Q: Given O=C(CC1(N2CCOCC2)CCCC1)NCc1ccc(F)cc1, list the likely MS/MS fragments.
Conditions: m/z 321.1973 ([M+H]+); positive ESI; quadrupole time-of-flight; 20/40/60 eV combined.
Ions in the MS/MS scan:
154.1233=1.00  109.0453=0.34  321.1979=0.17  88.0765=0.09  234.1295=0.09  83.0301=0.02
CCS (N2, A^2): 178.3
